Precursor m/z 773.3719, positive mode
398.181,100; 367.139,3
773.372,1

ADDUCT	[2M+Na]+
NEUTRAL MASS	375.1907
FORMULA	C18H25N5O4
INSTRUMENT	Bruker timsTOF Pro 2
COLLISION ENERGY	20 eV
CCS	265.2
